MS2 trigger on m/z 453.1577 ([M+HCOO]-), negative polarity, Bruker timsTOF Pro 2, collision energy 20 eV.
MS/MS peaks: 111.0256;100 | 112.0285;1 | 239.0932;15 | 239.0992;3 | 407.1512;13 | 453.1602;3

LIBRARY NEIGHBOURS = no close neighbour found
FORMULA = C22H21FN4O3
FRAGMENTS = 407.1512 C22H20FN4O3-, 239.0932 C13H11N4O-, 111.0256 C6H4FO-
NEUTRAL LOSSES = CH2O2 (formic acid from the adduct) to 407.1512
GROUPS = alcohol, benzene ring, pyrazole, pyrimidine, aryl fluoride
SMILES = Cc1cc(C)cc(-n2ncc3c(=O)n(CC(O)COc4ccc(F)cc4)cnc32)c1
